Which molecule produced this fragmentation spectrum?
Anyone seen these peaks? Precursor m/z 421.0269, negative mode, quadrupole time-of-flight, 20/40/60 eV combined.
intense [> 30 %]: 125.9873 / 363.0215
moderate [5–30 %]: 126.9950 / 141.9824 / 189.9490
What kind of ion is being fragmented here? [M-H]-. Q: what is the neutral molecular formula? C18H15ClN2O6S. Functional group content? carboxylic acid, methoxy, aniline nitrogen, sulfonamide, benzene ring, pyridine, aryl chloride. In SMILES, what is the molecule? COc1ccc(NS(=O)(=O)c2ccc(OCC(=O)O)c(Cl)c2)c2ncccc12.
